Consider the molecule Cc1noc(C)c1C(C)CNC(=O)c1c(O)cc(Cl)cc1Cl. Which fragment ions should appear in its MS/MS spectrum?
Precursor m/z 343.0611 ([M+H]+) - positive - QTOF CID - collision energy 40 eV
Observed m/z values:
large [over 30%]	96.0810 [C6H10N+], 155.1182 [C8H15N2O+], 188.9513 [C7H3Cl2O2+]
medium [5 to 30%]	79.0565, 95.0736 [C6H9N+], 126.0892, 132.9610 [C5H3Cl2+], 138.0924 [C8H12NO+], 153.0325
small [up to 5%]	84.0792 [C5H10N+], 110.0596 [C6H8NO+], 110.0937, 154.0349, 187.9652 [C7H4Cl2NO+]
Ion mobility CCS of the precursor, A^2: 175.3
